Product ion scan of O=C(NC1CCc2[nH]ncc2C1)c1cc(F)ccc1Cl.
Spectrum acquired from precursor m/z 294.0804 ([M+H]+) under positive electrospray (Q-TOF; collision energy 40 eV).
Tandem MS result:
mz,rel. int. (%)
121.077,100
156.986,38
94.066,33
77.039,8
128.991,7
80.050,5
104.050,5
106.053,4
174.012,3
119.061,2
93.058,2
